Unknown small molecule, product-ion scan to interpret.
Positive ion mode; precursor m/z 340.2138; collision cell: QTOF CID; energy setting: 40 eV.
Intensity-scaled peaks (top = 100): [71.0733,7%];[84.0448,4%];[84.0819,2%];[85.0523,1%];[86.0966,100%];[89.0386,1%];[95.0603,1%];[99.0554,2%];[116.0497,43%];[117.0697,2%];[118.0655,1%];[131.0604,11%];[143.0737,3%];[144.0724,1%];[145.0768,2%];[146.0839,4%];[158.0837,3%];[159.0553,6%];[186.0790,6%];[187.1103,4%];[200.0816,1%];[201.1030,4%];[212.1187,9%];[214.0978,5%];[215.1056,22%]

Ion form [M+H]+; neutral M computed as 340.2138 - 1.0073 = 339.2065.
Candidate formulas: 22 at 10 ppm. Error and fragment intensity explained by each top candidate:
C16H26FN5O2 -1.6 ppm, 80%
C19H25N5O +1.8 ppm, 99%
C17H30N3O2P -3.1 ppm, 80%
C16H29N5OS -8.1 ppm, 78%
Fragment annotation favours C19H25N5O, with a +1.8 ppm error and RDBE of 10.
Diagnostic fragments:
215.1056 C12H13N3O+, loss of C7H13N2
214.0978 C12H12N3O+, loss of C7H14N2
212.1187 C13H14N3+, loss of C6H12N2O
159.0553 C9H7N2O+, loss of C10H19N3
131.0604 C8H7N2+, loss of C11H19N3O
86.0966 C5H12N+, loss of C14H14N4O
71.0733 C4H9N+, loss of C15H17N4O
Interpreted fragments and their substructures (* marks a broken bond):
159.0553 *Cc1cccc(-c2noc(*)n2)c1
86.0966 *C(CC)N(C)C
So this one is [(1R)-1-(3-{3-[(3,5-dimethyl-1H-pyrazol-1-yl)methyl]phenyl}-1,2,4-oxadiazol-5-yl)propyl]dimethylamine, C19H25N5O, with SMILES C(c1cccc(-c2noc(C(CC)N(C)C)n2)c1)n1nc(C)cc1C.
